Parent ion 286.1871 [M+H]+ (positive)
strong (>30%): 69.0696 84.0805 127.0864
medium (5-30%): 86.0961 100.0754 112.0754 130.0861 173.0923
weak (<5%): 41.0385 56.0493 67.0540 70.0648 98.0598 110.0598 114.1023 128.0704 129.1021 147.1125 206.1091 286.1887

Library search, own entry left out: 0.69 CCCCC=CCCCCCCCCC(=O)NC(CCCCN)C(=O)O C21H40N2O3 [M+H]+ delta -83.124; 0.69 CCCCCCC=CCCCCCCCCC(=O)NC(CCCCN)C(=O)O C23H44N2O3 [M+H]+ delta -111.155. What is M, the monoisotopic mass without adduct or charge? 285.1801. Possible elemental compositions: C10H25F2N5S (-0.2 ppm), C12H23N5O3 (-0.9 ppm), C7H24ClN9O (+2.1 ppm); 4 CHNOPSFCl formulas within 5 ppm. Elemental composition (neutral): C12H23N5O3. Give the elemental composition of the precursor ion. C12H24N5O3+. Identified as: DiZPK. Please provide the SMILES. CC1(CCCNC(=O)NCCCCC(N)C(=O)O)N=N1. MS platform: Orbitrap ID-X. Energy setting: NCE 20/30/60 merged.
